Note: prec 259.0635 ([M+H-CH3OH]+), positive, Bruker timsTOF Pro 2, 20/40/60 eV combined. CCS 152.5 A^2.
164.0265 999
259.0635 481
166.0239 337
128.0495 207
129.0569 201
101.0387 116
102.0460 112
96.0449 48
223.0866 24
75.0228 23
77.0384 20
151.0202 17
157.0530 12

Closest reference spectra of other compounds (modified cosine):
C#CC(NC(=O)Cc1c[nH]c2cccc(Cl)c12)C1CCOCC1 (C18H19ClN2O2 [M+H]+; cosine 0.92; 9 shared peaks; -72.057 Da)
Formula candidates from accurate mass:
C15H15ClN2O2 (+0.8 ppm), C12H16ClFN2O3 (-3.1 ppm), C10H15ClF4N2O (+5.3 ppm), C13H14ClF3N2 (+9.2 ppm); 50 CHNOPSFCl formulas within 10 ppm
Molecular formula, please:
C15H15ClN2O2
Annotate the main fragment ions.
164.0265 C9H7ClN+; 129.0569 C9H7N+; 128.0495 C9H6N+
Canonical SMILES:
C#CC(COC)NC(=O)Cc1c[nH]c2cccc(Cl)c12
Which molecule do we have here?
2-(4-chloro-1H-indol-3-yl)-N-(1-methoxybut-3-yn-2-yl)acetamide
